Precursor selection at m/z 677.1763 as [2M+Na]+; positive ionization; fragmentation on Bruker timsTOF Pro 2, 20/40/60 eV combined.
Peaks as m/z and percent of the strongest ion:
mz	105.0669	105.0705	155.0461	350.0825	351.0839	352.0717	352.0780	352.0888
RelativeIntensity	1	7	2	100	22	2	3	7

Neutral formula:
C18H17NO3S
Resolved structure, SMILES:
Cc1ccc(CS(=O)(=O)Cc2cc(-c3ccccc3)on2)cc1
